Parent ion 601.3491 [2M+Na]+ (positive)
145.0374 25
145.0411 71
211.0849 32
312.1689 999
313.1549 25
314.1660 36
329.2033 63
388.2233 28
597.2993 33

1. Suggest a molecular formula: C16H23N3O2
2. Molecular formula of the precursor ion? C32H46N6NaO4+
3. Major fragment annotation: 312.1689 C16H23N3NaO2+; 211.0849 C11H12N2NaO+; 145.0411 C8H5N2O+
4. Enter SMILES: Cc1cc(C(=O)N2CCC(CC(N)=O)C2)c(C)n1C1CC1
5. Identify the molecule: 2-[1-(1-cyclopropyl-2,5-dimethyl-1H-pyrrole-3-carbonyl)pyrrolidin-3-yl]acetamide
6. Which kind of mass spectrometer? Bruker timsTOF Pro 2
7. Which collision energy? stepped 20/40/60 eV
8. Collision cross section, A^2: 249.5
